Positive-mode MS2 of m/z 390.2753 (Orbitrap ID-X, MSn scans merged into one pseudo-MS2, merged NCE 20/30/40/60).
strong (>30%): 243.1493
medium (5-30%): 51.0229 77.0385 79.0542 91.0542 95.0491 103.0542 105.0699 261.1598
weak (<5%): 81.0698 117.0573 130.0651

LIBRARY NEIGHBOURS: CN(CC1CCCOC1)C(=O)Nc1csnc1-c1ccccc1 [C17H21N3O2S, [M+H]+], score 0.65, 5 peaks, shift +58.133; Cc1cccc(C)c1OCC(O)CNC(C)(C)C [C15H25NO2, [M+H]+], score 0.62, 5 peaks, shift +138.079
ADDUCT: [M+H]+
CANDIDATE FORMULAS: C22H35N3O3 (+0.5 ppm), C12H33F2N9O3 (+1.5 ppm), C19H36FN3O4 (-2.5 ppm), C21H40ClNO3 (-4.2 ppm); 12 CHNOPSFCl formulas within 5 ppm
FORMULA: C22H35N3O3
FRAGMENTS: 261.1598 C15H21N2O2+, 243.1493 C15H19N2O+, 105.0699 C8H9+, 79.0542 C6H7+, 51.0229 C4H3+
SMILES: C1CC(CNC(=O)NCC2CCOC(C)C2)CCN1CC(O)c1ccccc1
